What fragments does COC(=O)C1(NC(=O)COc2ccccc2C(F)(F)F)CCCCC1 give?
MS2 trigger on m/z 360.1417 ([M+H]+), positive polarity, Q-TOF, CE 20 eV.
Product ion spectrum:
[141.0917; 3 = C8H13O2+ / 260.1086; 2 = C15H15FNO2+ / 280.1151; 15 / 300.1214; 100 = C15H17F3NO2+ / 328.1155; 2 = C16H17F3NO3+ / 360.1432; 3 = C17H21F3NO4+]
